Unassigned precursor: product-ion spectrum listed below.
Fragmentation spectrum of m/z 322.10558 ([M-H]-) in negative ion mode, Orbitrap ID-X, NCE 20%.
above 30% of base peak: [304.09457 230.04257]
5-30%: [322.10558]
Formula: C17H16F3NO2
Smiles: O=C(NCC(O)Cc1ccccc1)c1cccc(C(F)(F)F)c1
